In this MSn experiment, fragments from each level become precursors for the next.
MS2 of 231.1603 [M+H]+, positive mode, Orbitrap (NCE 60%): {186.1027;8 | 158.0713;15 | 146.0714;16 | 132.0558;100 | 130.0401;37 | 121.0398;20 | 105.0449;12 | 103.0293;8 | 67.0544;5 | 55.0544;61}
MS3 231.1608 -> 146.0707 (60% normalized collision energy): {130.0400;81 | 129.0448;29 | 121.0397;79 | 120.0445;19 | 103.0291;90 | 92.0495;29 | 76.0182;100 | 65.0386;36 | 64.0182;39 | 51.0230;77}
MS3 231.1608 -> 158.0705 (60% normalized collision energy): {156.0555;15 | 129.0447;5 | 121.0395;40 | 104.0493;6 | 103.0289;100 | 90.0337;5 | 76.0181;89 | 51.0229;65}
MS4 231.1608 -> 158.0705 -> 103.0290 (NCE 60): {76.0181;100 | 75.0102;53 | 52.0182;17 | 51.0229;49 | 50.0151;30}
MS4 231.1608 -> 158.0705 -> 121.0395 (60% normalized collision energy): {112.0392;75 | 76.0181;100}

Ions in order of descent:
C13H19N4+ -(C5H11N)-> C8H8N3+
C13H19N4+ -(C4H11N)-> C9H8N3+ -(C3H5N)-> C6H3N2+
Formula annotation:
C13H18N4
Record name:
5-[4-(2-aminoethyl)piperidin-1-yl]pyridine-2-carbonitrile
Propose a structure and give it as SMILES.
N#Cc1ccc(N2CCC(CCN)CC2)cn1
